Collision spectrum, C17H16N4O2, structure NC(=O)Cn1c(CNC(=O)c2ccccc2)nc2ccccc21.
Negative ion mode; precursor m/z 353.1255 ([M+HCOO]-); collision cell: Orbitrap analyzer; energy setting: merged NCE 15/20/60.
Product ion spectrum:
41.998 28
44.998 2
131.061 15
264.113 5
307.120 100
